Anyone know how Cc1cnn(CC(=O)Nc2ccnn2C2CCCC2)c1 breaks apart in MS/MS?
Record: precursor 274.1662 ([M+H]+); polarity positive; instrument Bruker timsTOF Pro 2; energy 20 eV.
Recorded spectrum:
major (> 30 %): [206.104 [C9H12N5O+]]
moderate (5–30 %): [84.057 [C3H6N3+] 95.061 [C5H7N2+] 123.056 [C6H7N2O+] 124.052 [C5H6N3O+] 274.167 [C14H20N5O+]]
minor (≤ 5 %): [83.061 [C4H7N2+] 96.057 [C4H6N3+] 188.094 [C9H10N5+]]
